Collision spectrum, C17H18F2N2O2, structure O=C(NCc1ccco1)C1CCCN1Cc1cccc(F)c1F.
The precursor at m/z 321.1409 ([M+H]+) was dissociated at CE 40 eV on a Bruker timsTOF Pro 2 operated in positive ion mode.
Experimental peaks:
Strong (over 30%):
196.0938 127.0359
Medium (5 to 30%):
81.0343
CCS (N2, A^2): 169.9
